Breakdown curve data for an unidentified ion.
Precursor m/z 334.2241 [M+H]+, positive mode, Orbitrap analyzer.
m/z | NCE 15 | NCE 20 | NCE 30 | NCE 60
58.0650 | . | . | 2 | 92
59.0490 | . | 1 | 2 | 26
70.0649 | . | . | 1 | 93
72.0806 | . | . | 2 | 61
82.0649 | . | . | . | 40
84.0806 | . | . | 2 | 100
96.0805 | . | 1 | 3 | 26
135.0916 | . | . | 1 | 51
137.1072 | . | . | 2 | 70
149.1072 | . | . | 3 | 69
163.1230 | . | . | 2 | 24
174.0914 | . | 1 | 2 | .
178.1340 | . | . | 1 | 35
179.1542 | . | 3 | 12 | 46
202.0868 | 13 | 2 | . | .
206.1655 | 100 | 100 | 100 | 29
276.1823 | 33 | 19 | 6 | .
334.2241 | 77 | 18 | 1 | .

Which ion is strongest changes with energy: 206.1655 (C12H20N3+) at the low end, 84.0806 (C5H10N+) at the high end.
Product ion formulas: 276.1823 C14H22N5O+; 206.1655 C12H20N3+; 179.1542 C11H19N2+; 178.1340 C10H16N3+; 163.1230 C10H15N2+; 149.1072 C9H13N2+; 137.1072 C8H13N2+; 135.0916 C8H11N2+
Determine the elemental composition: C17H27N5O2
What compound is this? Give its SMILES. COC(C)c1noc(CN2CCCN(C3CCC(C#N)C3)CC2)n1
